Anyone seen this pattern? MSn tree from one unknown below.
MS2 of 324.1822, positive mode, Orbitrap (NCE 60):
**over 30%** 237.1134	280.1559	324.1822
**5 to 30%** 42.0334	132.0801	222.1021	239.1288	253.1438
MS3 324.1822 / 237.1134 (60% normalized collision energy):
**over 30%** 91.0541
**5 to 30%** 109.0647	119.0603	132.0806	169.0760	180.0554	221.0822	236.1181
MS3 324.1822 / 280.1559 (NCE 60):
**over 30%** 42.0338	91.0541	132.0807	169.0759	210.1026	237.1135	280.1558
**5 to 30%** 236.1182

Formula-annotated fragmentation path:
C18H22N5O+, minus C4H9NO gives C14H13N4+
C18H22N5O+, minus C2H4O gives C16H18N5+
Which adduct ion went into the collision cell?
[M+H]+
Formula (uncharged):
C18H21N5O
What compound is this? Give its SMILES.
Cc1ccc(-n2nc3c(N4CCOCC4)nnc(C)c3c2C)cc1
